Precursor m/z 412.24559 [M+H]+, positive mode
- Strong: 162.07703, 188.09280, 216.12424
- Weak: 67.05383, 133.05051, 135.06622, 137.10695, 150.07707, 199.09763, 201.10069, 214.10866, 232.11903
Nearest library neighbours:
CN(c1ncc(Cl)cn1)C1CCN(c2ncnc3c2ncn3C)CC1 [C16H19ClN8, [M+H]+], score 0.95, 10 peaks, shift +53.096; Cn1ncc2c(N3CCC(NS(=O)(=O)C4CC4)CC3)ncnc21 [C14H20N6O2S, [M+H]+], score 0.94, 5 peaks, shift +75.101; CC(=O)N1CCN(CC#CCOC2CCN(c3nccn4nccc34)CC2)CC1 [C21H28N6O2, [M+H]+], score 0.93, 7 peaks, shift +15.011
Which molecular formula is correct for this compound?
C21H29N7O2
Predicted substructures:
amide; tertiary amine; piperidine; piperazine; imidazole; pyrimidine; alkyne
Which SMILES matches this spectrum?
CC(=O)N1CCN(CC#CCOC2CCN(c3ncnc4c3ncn4C)CC2)CC1
Which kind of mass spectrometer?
Orbitrap ID-X
Collision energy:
NCE 60%
